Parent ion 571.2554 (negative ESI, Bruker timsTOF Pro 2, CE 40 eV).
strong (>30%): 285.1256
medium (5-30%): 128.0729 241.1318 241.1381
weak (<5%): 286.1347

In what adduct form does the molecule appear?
[2M-H]-
Which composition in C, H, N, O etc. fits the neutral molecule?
C16H18N2O3
State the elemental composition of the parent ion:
C32H35N4O6-
Total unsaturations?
9
2D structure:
O=C(O)C1CCCN(C(=O)Cn2ccc3ccccc32)C1
